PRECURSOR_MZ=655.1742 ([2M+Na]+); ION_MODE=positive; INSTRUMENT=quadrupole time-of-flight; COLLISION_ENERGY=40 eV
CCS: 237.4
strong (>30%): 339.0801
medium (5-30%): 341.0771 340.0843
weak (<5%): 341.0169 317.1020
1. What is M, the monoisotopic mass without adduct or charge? 316.0915
2. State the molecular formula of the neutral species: C13H20N2O3S2
